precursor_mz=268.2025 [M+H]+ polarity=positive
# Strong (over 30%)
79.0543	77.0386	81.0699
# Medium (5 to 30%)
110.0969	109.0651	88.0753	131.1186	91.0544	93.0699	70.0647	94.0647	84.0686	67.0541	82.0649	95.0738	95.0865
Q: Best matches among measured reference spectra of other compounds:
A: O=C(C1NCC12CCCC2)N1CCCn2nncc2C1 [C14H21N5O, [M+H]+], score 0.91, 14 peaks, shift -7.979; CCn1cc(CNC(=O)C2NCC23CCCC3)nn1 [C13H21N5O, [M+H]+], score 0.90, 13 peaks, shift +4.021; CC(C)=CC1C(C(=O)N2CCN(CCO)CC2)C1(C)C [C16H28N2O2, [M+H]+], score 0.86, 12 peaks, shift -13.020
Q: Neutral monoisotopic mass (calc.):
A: 267.1947
Q: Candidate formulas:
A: C14H25N3O2 (+2.0 ppm), C9H26ClN7 (+5.2 ppm), C7H22FN9O (+7.8 ppm); 5 CHNOPSFCl formulas within 10 ppm
Q: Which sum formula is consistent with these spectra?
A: C14H25N3O2
Q: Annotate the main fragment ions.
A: 110.0969 C7H12N+; 109.0651 C7H9O+; 81.0699 C6H9+; 79.0543 C6H7+; 77.0386 C6H5+
Q: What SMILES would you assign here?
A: C1CN(C(=O)C2NCC23CCCC3)CCN1CCO
Q: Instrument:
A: Bruker timsTOF Pro 2
Q: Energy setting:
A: 60 eV
Q: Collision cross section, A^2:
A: 167.9
